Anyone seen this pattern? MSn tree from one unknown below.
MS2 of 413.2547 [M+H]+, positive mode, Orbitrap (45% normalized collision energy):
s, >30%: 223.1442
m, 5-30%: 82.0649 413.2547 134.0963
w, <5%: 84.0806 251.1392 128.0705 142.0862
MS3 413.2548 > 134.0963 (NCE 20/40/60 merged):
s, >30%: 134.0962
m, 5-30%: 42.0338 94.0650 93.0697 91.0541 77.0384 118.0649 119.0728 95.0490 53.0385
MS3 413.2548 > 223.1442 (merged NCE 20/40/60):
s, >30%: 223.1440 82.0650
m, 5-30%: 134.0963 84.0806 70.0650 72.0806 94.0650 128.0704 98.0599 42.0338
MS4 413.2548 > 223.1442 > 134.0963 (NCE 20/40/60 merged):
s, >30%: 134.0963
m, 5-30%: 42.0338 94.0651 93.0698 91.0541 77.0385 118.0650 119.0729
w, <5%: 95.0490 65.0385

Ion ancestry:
C23H33N4O3+ -(C14H21N3O3)-> C9H12N+
C23H33N4O3+ -(C11H14N2O)-> C12H19N2O2+ -(C3H7NO2)-> C9H12N+
Candidate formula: C23H32N4O3. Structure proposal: CN1CC2(CC3CCC(C2)N3CC(=O)N2CCN(c3ccccc3)CC2)OCC1=O.
